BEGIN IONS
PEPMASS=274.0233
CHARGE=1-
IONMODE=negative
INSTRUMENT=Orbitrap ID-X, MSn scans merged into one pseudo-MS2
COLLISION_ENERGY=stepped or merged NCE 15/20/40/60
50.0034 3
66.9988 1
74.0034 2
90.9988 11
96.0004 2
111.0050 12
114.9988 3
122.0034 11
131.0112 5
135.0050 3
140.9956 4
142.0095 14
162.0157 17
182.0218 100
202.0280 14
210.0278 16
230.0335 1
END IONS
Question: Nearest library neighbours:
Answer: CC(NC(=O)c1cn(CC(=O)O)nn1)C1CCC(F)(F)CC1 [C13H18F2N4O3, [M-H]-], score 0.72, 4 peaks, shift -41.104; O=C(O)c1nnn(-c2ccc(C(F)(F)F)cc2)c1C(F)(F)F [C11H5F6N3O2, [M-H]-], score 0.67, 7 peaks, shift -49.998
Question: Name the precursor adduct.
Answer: [M-H]-
Question: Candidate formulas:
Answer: C8H16ClFNO2PS (-2.2 ppm), C11H9N5S2 (+2.3 ppm), C10H14ClN3S2 (-4.3 ppm), C10H5F4N3O2 (-4.4 ppm), C9H11FN3O2PS (+4.4 ppm); 18 CHNOPSFCl formulas within 5 ppm
Question: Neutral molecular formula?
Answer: C10H5F4N3O2
Question: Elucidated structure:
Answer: O=C(O)c1nnn(-c2ccccc2F)c1C(F)(F)F
